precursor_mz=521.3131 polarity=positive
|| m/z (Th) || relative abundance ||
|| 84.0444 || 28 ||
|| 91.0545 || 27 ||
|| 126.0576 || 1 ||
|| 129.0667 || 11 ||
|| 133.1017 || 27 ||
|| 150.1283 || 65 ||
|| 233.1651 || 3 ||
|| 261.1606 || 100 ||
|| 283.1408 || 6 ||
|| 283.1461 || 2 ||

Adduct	[2M+H]+
Formula	C15H20N2O2
Fragments	261.1606 C15H21N2O2+; 150.1283 C10H16N+; 133.1017 C10H13+; 129.0667 C5H9N2O2+; 91.0545 C7H7+; 84.0444 C4H6NO+
Diagnostic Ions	91.0545 = benzyl/tropylium
Smiles	c1(C(CC)CNC(=O)C2CCC(=O)N2)ccccc1
Instrument	Bruker timsTOF Pro 2
Collision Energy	40 eV
Ccs	228.1
